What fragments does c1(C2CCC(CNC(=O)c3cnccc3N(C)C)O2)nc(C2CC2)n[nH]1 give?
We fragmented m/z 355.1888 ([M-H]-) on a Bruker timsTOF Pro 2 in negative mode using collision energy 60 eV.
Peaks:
m/z	RA
66.036	16
80.050	7
106.040	12
107.049	9
132.034	7
135.046	8
147.078	10
148.088	100
